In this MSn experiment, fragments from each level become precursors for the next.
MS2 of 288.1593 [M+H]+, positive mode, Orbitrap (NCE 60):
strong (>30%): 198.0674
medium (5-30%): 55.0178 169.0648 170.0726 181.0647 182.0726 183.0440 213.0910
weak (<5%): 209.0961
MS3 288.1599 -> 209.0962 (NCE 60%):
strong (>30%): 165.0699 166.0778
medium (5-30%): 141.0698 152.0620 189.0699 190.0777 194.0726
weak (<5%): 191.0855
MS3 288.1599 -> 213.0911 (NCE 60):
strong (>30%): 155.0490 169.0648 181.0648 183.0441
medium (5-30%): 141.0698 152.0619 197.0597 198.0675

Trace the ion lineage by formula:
C17H22NO3+ -(C2H9NO2)-> C15H13O+
C17H22NO3+ -(C3H9NO)-> C14H13O2+
- Elemental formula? C17H21NO3
- Which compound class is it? Galanthamine-type amaryllidaceae alkaloids
- Structure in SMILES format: c12ccc(OC)c3c1C1(C=CC(O)CC1O3)CCN(C)C2
- Record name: galanthamine
